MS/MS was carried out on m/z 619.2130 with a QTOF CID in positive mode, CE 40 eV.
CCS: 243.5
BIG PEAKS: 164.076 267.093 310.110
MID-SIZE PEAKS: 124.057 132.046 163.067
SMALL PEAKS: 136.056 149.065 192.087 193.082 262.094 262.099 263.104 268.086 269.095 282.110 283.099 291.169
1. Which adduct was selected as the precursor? [2M+H]+
2. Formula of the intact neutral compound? C16H12FN5O
3. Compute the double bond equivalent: 13
4. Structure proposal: Cc1ccc(F)c(-n2nnnc2COc2ccccc2C#N)c1
